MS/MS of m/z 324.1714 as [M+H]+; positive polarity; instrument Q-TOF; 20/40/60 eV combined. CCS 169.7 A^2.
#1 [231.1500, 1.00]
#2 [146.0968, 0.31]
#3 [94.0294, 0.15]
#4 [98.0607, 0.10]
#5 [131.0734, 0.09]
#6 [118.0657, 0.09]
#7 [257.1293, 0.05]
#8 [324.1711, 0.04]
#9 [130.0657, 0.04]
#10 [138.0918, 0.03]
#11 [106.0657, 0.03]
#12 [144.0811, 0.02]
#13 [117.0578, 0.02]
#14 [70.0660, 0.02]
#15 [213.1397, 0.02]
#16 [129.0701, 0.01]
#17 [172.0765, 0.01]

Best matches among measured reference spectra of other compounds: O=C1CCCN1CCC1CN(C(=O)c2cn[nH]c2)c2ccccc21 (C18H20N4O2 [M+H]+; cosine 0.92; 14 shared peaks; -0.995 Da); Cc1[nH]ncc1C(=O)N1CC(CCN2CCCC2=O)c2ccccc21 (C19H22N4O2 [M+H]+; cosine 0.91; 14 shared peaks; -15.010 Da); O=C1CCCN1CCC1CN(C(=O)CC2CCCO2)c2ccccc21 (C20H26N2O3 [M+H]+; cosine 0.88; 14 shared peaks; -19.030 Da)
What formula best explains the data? C19H21N3O2
Formula, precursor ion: C19H22N3O2+
Exercise: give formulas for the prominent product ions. 231.1500 C14H19N2O+; 146.0968 C10H12N+; 131.0734 C9H9N+; 98.0607 C5H8NO+; 94.0294 C5H4NO+
Functional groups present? amide; lactam; benzene ring
Molecular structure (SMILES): O=C1CCCN1CCC1CN(C(=O)c2ccc[nH]2)c2ccccc21
Chemical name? 1-{2-[1-(1H-pyrrole-2-carbonyl)-2,3-dihydro-1H-indol-3-yl]ethyl}pyrrolidin-2-one
